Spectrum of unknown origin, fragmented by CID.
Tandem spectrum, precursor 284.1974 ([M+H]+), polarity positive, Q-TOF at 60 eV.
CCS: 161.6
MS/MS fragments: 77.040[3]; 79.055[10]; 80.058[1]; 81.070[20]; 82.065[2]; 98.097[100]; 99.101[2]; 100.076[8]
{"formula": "C14H25N3O3", "smiles": "CC(=O)NCC1CN(C(=O)C2(N)CCCCC2)CCO1"}
